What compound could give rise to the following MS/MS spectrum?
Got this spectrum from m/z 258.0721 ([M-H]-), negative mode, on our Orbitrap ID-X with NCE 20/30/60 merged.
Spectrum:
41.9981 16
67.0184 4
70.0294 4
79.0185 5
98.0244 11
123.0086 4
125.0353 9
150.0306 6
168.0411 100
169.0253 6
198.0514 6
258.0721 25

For [M-H]- the neutral molecule weighs 258.0721 + 1.0073 = 259.0794.
Entry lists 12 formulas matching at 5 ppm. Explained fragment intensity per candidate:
C11H18NO2PS -0.8 ppm, 27%
C10H14FN3O2S +1.2 ppm, 94%
C7H15F2N3O3S -3.3 ppm, 27%
C8H16F2NO4P +3.4 ppm, 20%
C9H13N3O6 -4.1 ppm, 100%
Since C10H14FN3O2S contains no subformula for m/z 169.0253, and C9H13N3O6 yields C6H5N2O4-, the latter is preferred.
Of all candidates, C9H13N3O6 explains the product ions best (-4.1 ppm, RDBE 5).
Working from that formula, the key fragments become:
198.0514 C7H8N3O4-, loss of C2H4O2
169.0253 C6H5N2O4-, loss of C3H7NO2
168.0411 C6H6N3O3-, loss of C3H6O3
150.0306 C6H4N3O2-, loss of C3H8O4
125.0353 C5H5N2O2-, loss of C4H7NO4
79.0185 C5H3O-, loss of C4H9N3O5
67.0184 C4H3O-, loss of C5H9N3O5
41.9981 CNO-, loss of C8H12N2O5; cyanate
How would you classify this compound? Nucleoside and nucleotide analogues / 3-ribofuranosylpyrazoles
Which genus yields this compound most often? Streptomyces
So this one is Pyrazofurin, C9H13N3O6, with SMILES NC(=O)c1n[nH]c(C2OC(CO)C(O)C2O)c1O.
